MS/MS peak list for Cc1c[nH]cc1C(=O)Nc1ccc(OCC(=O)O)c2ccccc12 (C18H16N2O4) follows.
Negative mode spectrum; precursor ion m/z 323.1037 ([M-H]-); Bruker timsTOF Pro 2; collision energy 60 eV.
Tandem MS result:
232.064   0.05
184.040   0.10 <C11H6NO2->
168.046   0.04 <C11H6NO->
158.062   1.00 <C10H8NO->
157.054   0.38 <C10H7NO->
128.051   0.34 <C9H6N->
102.035   0.04
80.051   0.33 <C5H6N->
CCS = 171.5
